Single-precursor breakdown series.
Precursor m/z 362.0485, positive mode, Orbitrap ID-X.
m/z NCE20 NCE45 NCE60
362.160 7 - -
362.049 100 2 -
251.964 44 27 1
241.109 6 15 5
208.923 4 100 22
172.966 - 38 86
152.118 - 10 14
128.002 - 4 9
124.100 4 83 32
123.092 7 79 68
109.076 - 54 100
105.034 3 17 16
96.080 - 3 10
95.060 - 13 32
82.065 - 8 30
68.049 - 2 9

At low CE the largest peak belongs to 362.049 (C14H18Cl2N3O2S+); by high CE, 109.076 (C6H9N2+) is largest.
Q: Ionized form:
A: [M+H]+
Q: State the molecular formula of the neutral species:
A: C14H17Cl2N3O2S
Q: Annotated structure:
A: CCn1ncc(CN(C)S(=O)(=O)c2cc(Cl)ccc2Cl)c1C
Q: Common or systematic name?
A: 2,5-dichloro-N-[(1-ethyl-5-methyl-1H-pyrazol-4-yl)methyl]-N-methylbenzenesulfonamide
